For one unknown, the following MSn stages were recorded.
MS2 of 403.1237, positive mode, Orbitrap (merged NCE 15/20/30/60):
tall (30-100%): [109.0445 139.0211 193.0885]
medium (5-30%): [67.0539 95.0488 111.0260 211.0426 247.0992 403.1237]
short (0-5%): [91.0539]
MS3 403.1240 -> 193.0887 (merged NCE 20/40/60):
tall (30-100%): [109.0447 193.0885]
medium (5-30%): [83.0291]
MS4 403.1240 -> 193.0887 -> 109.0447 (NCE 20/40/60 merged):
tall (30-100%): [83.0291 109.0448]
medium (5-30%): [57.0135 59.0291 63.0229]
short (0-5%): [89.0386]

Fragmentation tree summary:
C19H20FN4O3S+ -(C10H10O3S)-> C9H10FN4+ -(C2H4N4)-> C7H6F+
{"adduct": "[M+H]+", "formula": "C19H19FN4O3S", "name": "N-{1-[(3-fluorophenyl)methyl]-1H-1,2,4-triazol-3-yl}-3-(4-methylbenzenesulfonyl)propanamide", "smiles": "Cc1ccc(S(=O)(=O)CCC(=O)Nc2ncn(Cc3cccc(F)c3)n2)cc1"}
